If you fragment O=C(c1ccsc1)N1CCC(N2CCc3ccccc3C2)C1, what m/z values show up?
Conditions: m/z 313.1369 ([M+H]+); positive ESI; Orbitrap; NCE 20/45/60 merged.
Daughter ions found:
major, above 30% of base peak: 110.990 180.048 313.137
moderate, 5-30%: 96.044
minor, below 5%: 68.049 134.096 154.032 158.096 209.075 285.106
